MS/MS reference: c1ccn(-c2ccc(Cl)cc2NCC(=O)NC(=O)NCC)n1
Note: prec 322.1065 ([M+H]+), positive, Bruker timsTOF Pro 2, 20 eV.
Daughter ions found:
#MZ	I(rel)
129.0654	0.07
206.0489	0.82
251.0703	0.04
277.0497	1.00
Collision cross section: 170.1
